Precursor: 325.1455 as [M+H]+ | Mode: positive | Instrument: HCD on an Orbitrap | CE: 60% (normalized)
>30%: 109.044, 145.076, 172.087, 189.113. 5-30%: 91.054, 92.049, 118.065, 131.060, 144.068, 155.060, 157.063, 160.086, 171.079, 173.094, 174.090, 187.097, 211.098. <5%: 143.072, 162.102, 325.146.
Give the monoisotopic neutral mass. 324.1386. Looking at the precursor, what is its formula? C18H18FN4O+. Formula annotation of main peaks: 189.113 C10H13N4+, 187.097 C10H11N4+, 173.094 C10H11N3+, 172.087 C10H10N3+, 157.063 C9H7N3+, 118.065 C8H8N+, 109.044 C7H6F+, 92.049 C6H6N+. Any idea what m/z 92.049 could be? C6H6N+. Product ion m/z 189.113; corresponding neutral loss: C8H5FO. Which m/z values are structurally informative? 109.044 = fluorobenzyl. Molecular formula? C18H17FN4O. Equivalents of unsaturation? 12. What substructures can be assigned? amide, benzene ring, pyridine, pyrazole, aryl fluoride. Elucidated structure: Cn1nccc1-c1cncc(CNC(=O)Cc2ccc(F)cc2)c1.
